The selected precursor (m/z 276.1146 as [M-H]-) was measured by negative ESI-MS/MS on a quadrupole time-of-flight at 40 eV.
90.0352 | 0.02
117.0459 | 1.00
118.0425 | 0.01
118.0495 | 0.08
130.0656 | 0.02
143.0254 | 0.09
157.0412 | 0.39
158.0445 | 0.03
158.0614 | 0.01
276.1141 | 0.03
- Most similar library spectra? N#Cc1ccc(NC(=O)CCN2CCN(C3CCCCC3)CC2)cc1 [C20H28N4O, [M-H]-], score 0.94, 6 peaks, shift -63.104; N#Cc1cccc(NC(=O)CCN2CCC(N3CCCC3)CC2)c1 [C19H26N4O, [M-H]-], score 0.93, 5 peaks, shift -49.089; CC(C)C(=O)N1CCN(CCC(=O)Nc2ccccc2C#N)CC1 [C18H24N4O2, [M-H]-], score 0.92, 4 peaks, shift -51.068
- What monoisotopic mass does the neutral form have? 277.1215
- what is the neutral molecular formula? C17H15N3O
- Rings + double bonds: 12
- Structural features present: amide; aniline nitrogen; nitrile; benzene ring
- Structural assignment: N#Cc1cccc(NC(=O)CN2CCc3ccccc32)c1
- Which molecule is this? N-(3-cyanophenyl)-2-(2,3-dihydro-1H-indol-1-yl)acetamide
